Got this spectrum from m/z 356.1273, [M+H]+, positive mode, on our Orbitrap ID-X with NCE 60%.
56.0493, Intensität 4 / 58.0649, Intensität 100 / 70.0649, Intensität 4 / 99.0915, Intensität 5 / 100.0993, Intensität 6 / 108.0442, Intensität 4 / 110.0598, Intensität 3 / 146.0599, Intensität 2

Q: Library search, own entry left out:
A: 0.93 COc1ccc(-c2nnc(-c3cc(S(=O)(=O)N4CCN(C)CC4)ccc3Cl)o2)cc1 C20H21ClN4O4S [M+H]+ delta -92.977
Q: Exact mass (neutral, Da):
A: 355.1202
Q: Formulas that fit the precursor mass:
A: C13H23F2N3O2S2 (+0.1 ppm), C15H21N3O5S (-0.5 ppm), C11H17F4N7S (-0.6 ppm), C14H23ClFNO6 (+0.6 ppm), C16H23ClN3O2P (-4.6 ppm); 40 CHNOPSFCl formulas within 5 ppm
Q: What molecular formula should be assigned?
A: C15H21N3O5S
Q: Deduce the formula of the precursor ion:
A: C15H22N3O5S+
Q: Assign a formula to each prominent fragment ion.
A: 100.0993 C5H12N2+; 99.0915 C5H11N2+; 70.0649 C4H8N+; 58.0649 C3H8N+; 56.0493 C3H6N+
Q: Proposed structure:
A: c1cc(S(=O)(=O)N2CCN(C)CC2)ccc1NC(=O)CCC(=O)O
Q: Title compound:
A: 4-{4-[(4-methyl-1-piperazinyl)sulfonyl]anilino}-4-oxobutanoic acid
